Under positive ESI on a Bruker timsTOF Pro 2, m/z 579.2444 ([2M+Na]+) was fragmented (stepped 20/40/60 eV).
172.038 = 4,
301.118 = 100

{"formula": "C14H18N2O4", "fragments": "172.038 C10H6NO2+", "smiles": "c1cc(C)c(=O)n(CC(=O)N2CCCC(C(=O)O)C2)c1", "name": "1-[2-(3-methyl-2-oxo-1,2-dihydropyridin-1-yl)acetyl]piperidine-3-carboxylic acid"}
